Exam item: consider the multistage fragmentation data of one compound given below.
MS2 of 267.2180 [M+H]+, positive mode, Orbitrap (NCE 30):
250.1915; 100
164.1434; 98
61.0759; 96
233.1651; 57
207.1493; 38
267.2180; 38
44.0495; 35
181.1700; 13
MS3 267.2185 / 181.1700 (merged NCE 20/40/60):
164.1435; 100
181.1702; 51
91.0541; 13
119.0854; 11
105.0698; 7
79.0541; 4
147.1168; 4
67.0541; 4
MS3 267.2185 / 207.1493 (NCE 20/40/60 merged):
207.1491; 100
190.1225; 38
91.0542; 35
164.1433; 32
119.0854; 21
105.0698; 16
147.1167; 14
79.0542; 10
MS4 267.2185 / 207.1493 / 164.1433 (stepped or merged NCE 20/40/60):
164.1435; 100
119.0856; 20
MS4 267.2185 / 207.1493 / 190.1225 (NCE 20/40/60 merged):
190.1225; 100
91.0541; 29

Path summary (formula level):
C14H27N4O+, minus C3H6N2O gives C11H21N2+
C14H27N4O+, minus C2H8N2 gives C12H19N2O+, minus CHNO gives C11H18N+
C14H27N4O+, minus C2H8N2 gives C12H19N2O+, minus H3N gives C12H16NO+
- Best-fit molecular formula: C14H26N4O
- Structure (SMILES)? NCCNC(=O)NCC1(N)C2CC3CC(C2)CC1C3
